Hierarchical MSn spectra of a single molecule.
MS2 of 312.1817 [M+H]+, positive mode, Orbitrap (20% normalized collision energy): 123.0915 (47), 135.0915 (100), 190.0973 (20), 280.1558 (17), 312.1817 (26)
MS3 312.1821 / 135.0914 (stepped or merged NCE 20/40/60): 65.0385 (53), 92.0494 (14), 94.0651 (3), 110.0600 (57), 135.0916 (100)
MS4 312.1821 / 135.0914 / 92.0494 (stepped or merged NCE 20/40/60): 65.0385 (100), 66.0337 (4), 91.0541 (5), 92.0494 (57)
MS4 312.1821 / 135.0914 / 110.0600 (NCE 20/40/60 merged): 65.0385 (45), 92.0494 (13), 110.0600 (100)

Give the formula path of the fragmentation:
C17H22N5O+, minus C9H11N3O gives C8H11N2+, minus C2H5N gives C6H6N+
What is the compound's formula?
C17H21N5O
Structure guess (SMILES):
CN(C)c1ncccc1CNC(=O)c1ncnc2c1CCCC2
